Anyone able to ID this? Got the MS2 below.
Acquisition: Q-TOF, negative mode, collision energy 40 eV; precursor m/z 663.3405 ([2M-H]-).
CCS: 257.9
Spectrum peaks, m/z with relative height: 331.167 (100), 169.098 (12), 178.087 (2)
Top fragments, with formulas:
331.167 C18H23N2O4-; 169.098 C8H13N2O2-
Which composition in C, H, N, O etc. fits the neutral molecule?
C18H24N2O4
SMILES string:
N(CC(Cc1ccccc1)C(=O)O)C(=O)C1CC(=O)N(C(C)C)C1
